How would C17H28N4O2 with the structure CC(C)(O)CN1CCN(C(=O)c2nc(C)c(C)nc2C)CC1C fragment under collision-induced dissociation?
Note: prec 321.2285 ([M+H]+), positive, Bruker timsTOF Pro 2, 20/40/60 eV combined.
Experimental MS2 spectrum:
# intense [over 30%]
121.076 192.113 232.145 303.218 321.229
# moderate [5 to 30%]
80.050 148.087 206.130 246.160 264.171
# faint [up to 5%]
98.097 149.072 154.147 263.187
